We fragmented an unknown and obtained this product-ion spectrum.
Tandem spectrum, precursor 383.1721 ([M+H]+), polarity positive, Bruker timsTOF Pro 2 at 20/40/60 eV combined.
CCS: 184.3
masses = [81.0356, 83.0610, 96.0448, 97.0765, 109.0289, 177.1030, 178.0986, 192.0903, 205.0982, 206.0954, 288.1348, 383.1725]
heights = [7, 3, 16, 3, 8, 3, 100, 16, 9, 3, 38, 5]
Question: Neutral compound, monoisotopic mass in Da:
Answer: 382.1641
Question: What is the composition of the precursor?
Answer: C20H23N4O4+
Question: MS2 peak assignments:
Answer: 288.1348 C15H18N3O3+, 205.0982 C11H13N2O2+, 192.0903 C10H12N2O2+, 178.0986 C9H12N3O+, 96.0448 C5H6NO+
Question: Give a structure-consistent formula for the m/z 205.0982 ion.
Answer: C11H13N2O2+
Question: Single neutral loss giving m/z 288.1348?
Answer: C5H5NO
Question: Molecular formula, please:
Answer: C20H22N4O4
Question: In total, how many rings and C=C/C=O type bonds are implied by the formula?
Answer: 12
Question: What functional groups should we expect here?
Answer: amide; tertiary amine; pyridine; piperazine; furan
Question: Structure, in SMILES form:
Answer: C1CN(Cc2cc(C)no2)CCN1C(=O)c1ccc(Cn2ccccc2=O)o1
